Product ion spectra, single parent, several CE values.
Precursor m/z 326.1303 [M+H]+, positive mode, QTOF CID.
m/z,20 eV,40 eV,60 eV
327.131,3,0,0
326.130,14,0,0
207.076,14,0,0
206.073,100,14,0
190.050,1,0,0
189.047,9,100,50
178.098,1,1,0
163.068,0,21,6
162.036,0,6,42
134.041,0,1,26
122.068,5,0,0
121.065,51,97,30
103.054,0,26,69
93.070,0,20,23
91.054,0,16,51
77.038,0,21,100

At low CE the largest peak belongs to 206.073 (C10H9FN3O+); by high CE, 77.038 (C6H5+) is largest.
What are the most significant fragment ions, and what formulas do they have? 206.073 C10H9FN3O+, 189.047 C10H6FN2O+, 163.068 C9H8FN2+, 121.065 C8H9O+, 103.054 C8H7+, 93.070 C7H9+, 91.054 C7H7+, 77.038 C6H5+. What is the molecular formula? C18H16FN3O2. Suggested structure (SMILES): CC(NC(=O)c1c[nH]nc1-c1ccccc1F)c1cccc(O)c1. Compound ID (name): 3-(2-fluorophenyl)-N-[1-(3-hydroxyphenyl)ethyl]-1H-pyrazole-4-carboxamide.
